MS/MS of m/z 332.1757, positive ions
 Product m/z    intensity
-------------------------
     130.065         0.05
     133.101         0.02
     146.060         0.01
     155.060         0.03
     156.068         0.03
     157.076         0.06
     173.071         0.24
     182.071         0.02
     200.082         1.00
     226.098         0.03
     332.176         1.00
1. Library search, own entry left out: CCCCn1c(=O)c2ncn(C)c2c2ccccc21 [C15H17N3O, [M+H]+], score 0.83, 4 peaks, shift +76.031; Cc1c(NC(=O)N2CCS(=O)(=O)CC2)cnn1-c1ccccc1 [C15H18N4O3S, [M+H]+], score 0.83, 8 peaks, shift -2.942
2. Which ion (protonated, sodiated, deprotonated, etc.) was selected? [M+H]+
3. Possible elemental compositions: C21H21N3O (-0.1 ppm), C11H27F2N5S2 (+2.5 ppm), C11H27FN3O5P (+3.6 ppm), C16H21F4N3 (+3.8 ppm), C8H26ClN9OS (+4.4 ppm); 17 CHNOPSFCl formulas within 5 ppm
4. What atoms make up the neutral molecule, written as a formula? C21H21N3O
5. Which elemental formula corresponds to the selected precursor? C21H22N3O+
6. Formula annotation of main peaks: 200.082 C11H10N3O+, 157.076 C10H9N2+, 130.065 C9H8N+
7. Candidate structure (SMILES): Cc1ccc(C(C)NC(=O)c2ccc(-c3cccnc3)nc2)c(C)c1
8. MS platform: Orbitrap ID-X
9. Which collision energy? NCE 20/45/60 merged
